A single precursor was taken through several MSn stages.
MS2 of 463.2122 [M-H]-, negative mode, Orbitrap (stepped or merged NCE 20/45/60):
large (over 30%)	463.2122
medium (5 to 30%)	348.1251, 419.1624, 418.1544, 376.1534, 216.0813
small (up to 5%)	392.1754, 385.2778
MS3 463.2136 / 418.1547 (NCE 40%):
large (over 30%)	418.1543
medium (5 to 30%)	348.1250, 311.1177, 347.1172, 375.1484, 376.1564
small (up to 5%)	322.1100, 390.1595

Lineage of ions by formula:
C29H27N4O2-, minus C2H7N gives C27H20N3O2-
FORMULA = C29H28N4O2
SMILES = CCNC(=O)C#Cc1ccc2c(C(=Nc3ccc(CN(C)C)cc3)c3ccccc3)c(O)[nH]c2c1
